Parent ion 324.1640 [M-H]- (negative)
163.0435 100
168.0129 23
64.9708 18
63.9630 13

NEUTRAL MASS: 325.1712
FORMULA: C17H27NO3S
FRAGMENTS: 168.0129 C7H6NO2S-, 163.0435 C6H11O3S-, 64.9708 HO2S-
RDBE: 5
NAME: N-(2,2-dimethyl-1-phenylpropyl)-1-(oxan-4-yl)methanesulfonamide
SMILES: c1(C(NS(=O)(=O)CC2CCOCC2)C(C)(C)C)ccccc1
INSTRUMENT: Bruker timsTOF Pro 2
COLLISION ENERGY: 40 eV
CCS: 177.3
